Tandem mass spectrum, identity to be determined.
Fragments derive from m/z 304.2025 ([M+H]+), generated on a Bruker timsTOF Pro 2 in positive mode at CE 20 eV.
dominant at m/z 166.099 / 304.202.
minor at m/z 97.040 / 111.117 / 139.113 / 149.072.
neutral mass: 303.1947
precursor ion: C17H26N3O2+
fragments: 166.099 C8H12N3O+, 149.072 C8H9N2O+
formula: C17H25N3O2
rdbe: 7
groups: amide; pyrrolidine
smiles: CC1CCCCC1CC(=O)N1CCCC1c1ccc(O)nn1
